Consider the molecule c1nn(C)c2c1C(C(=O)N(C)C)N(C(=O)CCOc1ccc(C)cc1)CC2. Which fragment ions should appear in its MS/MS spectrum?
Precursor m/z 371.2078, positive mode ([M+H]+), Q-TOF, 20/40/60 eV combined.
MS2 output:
big peaks, over 30%	371.209 [C20H27N4O3+], 298.156 [C17H20N3O2+], 136.088 [C7H10N3+]
mid-size peaks, 5 to 30%	326.151 [C18H20N3O3+], 190.098 [C10H12N3O+], 164.119 [C9H14N3+], 164.083 [C8H10N3O+], 163.077 [C10H11O2+], 148.088 [C8H10N3+], 119.061 [C7H7N2+], 109.076 [C6H9N2+], 91.055 [C7H7+]
small peaks, up to 5%	192.114 [C10H14N3O+], 135.056 [C7H7N2O+], 134.072 [C7H8N3+]
CCS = 186.6
